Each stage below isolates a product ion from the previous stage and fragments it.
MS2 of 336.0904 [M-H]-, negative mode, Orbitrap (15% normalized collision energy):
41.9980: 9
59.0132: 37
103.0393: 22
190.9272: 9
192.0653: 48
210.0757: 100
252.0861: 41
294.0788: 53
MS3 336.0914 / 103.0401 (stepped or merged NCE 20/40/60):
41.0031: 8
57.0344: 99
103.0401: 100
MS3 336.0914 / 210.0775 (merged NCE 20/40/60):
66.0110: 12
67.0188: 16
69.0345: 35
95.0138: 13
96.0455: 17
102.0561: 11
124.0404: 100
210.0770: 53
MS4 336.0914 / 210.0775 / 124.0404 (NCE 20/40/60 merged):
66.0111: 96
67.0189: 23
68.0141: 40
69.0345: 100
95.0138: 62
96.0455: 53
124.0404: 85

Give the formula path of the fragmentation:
C16H18NO5S-, minus C6H6OS gives C10H12NO4-, minus C4H6O2 gives C6H6NO2-
1. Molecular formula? C16H19NO5S
2. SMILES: CC(=O)OC(C)(C)C(=O)NCC(O)(c1ccco1)c1cccs1
